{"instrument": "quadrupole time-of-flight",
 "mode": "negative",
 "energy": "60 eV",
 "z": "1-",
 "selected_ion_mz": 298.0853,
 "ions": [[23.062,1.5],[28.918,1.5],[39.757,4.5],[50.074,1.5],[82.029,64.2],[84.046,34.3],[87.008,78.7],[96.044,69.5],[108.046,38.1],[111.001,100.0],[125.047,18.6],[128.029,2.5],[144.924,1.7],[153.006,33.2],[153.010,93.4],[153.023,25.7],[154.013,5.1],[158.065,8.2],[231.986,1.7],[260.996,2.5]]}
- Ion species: [M-H]-
- What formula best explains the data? C14H18ClNO4
- Give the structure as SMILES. c1ccc(C2CN(CC(C)(O)C(=O)O)CCO2)cc1Cl
